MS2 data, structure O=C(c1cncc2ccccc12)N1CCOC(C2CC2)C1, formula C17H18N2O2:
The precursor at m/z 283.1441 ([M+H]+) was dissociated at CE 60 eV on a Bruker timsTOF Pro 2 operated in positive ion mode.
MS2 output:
m/z (Th) & rel_int & ion \\
77.0395 & 10 & C6H5+ \\
101.0386 & 4 &  \\
102.0472 & 19 &  \\
103.0550 & 29 &  \\
115.0547 & 7 &  \\
128.0504 & 39 & C9H6N+ \\
129.0582 & 100 & C9H7N+ \\
130.0656 & 50 & C9H8N+ \\
143.0738 & 13 &  \\
156.0812 & 6 &  \\
157.0771 & 4 & C10H9N2+ \\
158.0607 & 10 & C10H8NO+ \\
167.0741 & 3 &  \\
185.0717 & 9 & C11H9N2O+ \\
Ion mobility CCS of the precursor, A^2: 170.8
